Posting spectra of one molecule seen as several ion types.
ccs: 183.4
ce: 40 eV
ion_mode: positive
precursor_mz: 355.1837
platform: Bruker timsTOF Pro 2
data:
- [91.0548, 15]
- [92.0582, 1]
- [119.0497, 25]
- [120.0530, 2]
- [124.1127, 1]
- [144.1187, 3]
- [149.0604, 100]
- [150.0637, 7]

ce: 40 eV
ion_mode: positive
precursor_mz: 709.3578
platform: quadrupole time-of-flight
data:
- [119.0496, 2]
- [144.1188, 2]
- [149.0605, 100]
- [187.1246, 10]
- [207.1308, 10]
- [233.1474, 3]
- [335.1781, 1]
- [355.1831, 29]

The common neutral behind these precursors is 354.1764 from 355.1837 as [M+H]+, 354.1753 from 709.3578 as [2M+H]+.
{"formula": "C18H24F2N2O3", "fragments": "from the [M+H]+ precursor, 119.0497 C8H7O+", "smiles": "CC(NC(=O)NC(C)C1CCC(F)(F)CC1)c1ccc2c(c1)OCO2"}
